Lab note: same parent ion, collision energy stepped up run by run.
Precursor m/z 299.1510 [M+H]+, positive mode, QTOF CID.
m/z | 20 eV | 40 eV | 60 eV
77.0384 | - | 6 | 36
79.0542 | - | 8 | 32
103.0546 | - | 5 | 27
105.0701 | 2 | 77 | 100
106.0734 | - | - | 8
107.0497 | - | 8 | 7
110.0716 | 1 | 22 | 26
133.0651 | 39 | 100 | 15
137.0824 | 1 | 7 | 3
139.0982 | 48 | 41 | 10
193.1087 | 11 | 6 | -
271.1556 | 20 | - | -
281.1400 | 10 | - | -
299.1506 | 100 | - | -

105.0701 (C8H9+) becomes the base peak at high energy, while 299.1506 (C16H19N4O2+) holds that role at low energy.
Question: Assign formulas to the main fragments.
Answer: 281.1400 C16H17N4O+; 271.1556 C15H19N4O+; 193.1087 C9H13N4O+; 139.0982 C6H11N4+; 133.0651 C9H9O+; 110.0716 C5H8N3+; 105.0701 C8H9+; 103.0546 C8H7+
Question: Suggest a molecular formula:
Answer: C16H18N4O2
Question: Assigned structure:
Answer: c12ccccc1CCC(C(=O)N1CCC(c3nnc[nH]3)C1)O2
